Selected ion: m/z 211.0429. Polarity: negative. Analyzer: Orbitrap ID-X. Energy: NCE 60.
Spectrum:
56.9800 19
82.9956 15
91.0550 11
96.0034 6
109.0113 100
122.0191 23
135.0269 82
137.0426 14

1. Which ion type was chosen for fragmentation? [M-H]-
2. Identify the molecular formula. C10H12O3S
3. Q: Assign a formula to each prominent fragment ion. 137.0426 C8H9S-, 135.0269 C8H7S-, 122.0191 C7H6S-, 109.0113 C6H5S-, 82.9956 C4H3S-
4. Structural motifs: carboxylic acid, thiophene
5. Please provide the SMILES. O=C(O)C1(c2cccs2)CCOCC1
